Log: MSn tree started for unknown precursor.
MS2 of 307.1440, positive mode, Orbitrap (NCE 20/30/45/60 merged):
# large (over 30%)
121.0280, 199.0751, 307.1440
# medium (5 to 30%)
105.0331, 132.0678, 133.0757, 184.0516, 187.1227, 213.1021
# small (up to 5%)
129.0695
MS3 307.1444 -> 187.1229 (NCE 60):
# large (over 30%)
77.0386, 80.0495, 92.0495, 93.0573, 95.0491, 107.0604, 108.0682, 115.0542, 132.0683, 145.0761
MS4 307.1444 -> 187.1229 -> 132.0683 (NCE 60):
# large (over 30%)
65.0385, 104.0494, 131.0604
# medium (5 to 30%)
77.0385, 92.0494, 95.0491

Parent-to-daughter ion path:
C19H19N2O2+ -(C7H4O2)-> C12H15N2+ -(C4H7)-> C8H8N2+
ADDUCT: [M+H]+
FORMULA: C19H18N2O2
SMILES: Nc1ccccc1NC1=C2C(=O)c3ccccc3OC2CCC1
